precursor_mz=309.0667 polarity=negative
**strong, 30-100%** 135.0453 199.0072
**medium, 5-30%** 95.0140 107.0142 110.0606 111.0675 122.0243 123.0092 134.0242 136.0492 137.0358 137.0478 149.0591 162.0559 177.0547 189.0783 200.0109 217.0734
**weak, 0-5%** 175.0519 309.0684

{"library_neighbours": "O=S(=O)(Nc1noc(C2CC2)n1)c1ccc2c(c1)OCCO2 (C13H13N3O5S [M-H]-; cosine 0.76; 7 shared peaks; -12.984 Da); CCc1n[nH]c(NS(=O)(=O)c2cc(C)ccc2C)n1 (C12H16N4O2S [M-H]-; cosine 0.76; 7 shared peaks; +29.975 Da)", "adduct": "[M-H]-", "formula": "C12H14N4O4S", "rdbe": "8", "groups": "sulfonamide; benzene ring", "name": "N-(3-ethyl-1H-1,2,4-triazol-5-yl)-2,3-dihydro-1,4-benzodioxine-6-sulfonamide", "smiles": "CCc1n[nH]c(NS(=O)(=O)c2ccc3c(c2)OCCO3)n1", "instrument": "Bruker timsTOF Pro 2", "collision_energy": "40 eV", "ccs": "171.6"}
